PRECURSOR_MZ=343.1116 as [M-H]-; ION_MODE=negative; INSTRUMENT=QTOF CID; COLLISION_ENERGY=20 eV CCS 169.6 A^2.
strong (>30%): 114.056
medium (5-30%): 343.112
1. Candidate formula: C15H18F2N2O5
2. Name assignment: 1-({[3-(difluoromethoxy)-4-methoxyphenyl]methyl}carbamoyl)pyrrolidine-3-carboxylic acid
3. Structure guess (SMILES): COc1ccc(CNC(=O)N2CCC(C(=O)O)C2)cc1OC(F)F
